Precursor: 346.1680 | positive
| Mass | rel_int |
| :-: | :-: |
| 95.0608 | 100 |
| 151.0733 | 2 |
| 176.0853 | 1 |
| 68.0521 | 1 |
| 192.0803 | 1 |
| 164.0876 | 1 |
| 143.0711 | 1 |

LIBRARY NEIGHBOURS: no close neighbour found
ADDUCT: [M+H]+
FORMULA: C17H20FN5O2
SMILES: O=C1C(NC(=O)NCc2cnn(C)c2)CCCN1c1cccc(F)c1
INSTRUMENT: Bruker timsTOF Pro 2
COLLISION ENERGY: 40 eV
CCS: 174.2
